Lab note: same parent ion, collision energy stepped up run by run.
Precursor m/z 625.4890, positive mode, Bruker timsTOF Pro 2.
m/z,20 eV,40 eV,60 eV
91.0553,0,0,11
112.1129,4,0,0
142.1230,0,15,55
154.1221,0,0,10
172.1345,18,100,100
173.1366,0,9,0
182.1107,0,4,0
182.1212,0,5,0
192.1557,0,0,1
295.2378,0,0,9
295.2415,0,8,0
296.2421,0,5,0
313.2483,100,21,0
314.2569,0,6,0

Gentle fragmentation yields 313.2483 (C17H33N2O3+) as the main ion, while stronger fragmentation makes 172.1345 (C9H18NO2+) the main ion.
{"adduct": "[2M+H]+", "fragments": "313.2483 C17H33N2O3+, 172.1345 C9H18NO2+, 154.1221 C9H16NO+, 142.1230 C8H16NO+, 91.0553 C7H7+", "formula": "C17H32N2O3", "smiles": "CC(C)CC(CN)CC(=O)OCC(=O)N1C(C)CCCC1C"}
